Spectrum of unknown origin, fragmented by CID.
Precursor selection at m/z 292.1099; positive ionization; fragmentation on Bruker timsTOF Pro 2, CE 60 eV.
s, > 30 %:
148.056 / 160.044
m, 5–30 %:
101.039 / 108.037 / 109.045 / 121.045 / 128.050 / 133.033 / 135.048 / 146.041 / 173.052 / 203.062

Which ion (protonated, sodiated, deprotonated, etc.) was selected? [M+H]+
Neutral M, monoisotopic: 291.1019
Diagnostic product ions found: 109.045 = fluorobenzyl
Molecular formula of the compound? C14H14FN3O3
Compound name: 2-{1-[1-(4-fluoro-2-methylphenyl)-1H-pyrazol-3-yl]-N-methylformamido}acetic acid
SMILES: c1(F)ccc(-n2ccc(C(=O)N(C)CC(=O)O)n2)c(C)c1
